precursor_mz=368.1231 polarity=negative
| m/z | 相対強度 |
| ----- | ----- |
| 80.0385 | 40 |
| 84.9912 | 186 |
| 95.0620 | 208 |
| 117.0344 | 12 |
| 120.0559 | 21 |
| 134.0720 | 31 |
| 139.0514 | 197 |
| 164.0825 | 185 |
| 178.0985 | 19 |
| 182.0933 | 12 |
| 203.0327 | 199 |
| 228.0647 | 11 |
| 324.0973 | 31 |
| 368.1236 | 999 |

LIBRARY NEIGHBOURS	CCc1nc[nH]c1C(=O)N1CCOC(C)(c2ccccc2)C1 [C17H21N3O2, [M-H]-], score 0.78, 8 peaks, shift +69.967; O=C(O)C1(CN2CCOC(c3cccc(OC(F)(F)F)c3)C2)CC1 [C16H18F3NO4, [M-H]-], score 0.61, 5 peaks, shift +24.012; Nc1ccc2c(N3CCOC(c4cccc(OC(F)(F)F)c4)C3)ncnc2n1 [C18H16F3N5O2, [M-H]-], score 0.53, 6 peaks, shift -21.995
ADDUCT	[M-H]-
CANDIDATE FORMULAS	C17H18F3N3O3 (+0.9 ppm), C16H24N3O3PS (+7.5 ppm), C12H24F5N3S2 (-7.6 ppm); 93 CHNOPSFCl formulas within 10 ppm
FORMULA	C17H18F3N3O3
PRECURSOR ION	C17H17F3N3O3-
SMILES	CCc1nc[nH]c1C(=O)N1CCOC(c2cccc(OC(F)(F)F)c2)C1
NAME	4-(4-ethyl-1H-imidazole-5-carbonyl)-2-[3-(trifluoromethoxy)phenyl]morpholine
INSTRUMENT	Bruker timsTOF Pro 2
COLLISION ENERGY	20/40/60 eV combined
CCS	186.1
